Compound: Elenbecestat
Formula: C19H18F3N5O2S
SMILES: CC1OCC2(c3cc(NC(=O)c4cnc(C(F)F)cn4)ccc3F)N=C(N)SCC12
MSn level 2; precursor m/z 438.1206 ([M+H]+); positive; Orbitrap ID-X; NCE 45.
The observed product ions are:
77.0167:26, 131.0415:11, 147.0364:79, 148.0558:11, 161.0761:10, 175.0314:39, 177.0949:19, 186.0714:79, 187.0792:10, 205.0900:15, 280.0694:32, 294.0486:35, 302.0900:14, 316.1056:100, 334.1161:10, 344.1001:35
